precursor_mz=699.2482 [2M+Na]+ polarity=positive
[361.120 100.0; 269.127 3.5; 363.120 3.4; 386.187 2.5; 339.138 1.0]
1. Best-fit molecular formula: C16H22N2O4S
2. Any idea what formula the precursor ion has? C32H44N4NaO8S2+
3. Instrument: Bruker timsTOF Pro 2
4. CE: 20/40/60 eV combined
5. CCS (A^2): 252.3
